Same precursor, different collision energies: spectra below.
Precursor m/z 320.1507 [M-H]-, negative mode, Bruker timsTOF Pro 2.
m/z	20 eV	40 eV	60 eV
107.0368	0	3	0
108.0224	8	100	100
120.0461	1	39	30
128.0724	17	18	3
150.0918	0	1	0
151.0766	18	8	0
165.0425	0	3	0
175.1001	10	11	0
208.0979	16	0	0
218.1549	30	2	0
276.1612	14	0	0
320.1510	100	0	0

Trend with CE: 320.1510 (C17H22NO5-) dominant early, 108.0224 (C6H4O2-) dominant late.
Fragments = 276.1612 C16H22NO3-; 218.1549 C14H20NO-; 208.0979 C11H14NO3-; 175.1001 C11H13NO-; 151.0766 C9H11O2-; 128.0724 C6H10NO2-; 120.0461 C7H6NO-; 108.0224 C6H4O2-
Formula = C17H23NO5
Smiles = CCCOc1ccc(OCC(=O)N2CCCC(C(=O)O)C2)cc1
